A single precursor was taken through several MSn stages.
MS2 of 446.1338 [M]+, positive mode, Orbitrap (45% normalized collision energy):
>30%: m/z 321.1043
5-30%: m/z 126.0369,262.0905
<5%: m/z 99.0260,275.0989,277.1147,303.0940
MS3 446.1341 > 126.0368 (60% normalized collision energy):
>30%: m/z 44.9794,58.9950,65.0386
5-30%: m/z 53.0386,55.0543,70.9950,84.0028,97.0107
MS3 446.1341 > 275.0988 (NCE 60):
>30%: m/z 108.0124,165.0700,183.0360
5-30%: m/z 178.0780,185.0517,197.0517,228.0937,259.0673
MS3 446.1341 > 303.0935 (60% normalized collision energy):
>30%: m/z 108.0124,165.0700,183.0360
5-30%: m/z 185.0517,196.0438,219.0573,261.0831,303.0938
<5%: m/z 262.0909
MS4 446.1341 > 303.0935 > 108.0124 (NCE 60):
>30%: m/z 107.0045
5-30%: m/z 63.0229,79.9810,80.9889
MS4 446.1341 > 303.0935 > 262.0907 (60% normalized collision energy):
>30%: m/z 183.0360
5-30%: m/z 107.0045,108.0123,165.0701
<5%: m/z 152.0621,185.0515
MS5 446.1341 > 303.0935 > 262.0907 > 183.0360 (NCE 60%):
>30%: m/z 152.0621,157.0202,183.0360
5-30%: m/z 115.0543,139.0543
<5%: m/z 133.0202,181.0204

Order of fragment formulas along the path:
C26H25NO2PS+ -(C20H17O2P)-> C6H8NS+
C26H25NO2PS+ -(C7H9NO2S)-> C19H16P+
C26H25NO2PS+ -(C6H9NOS)-> C20H16OP+ -(C2HO)-> C18H15P+ -(C6H7)-> C12H8P+
Formula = C26H25NO2PS+
Smiles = c1ccc([P+](CC(=O)OCCc2scnc2C)(c2ccccc2)c2ccccc2)cc1
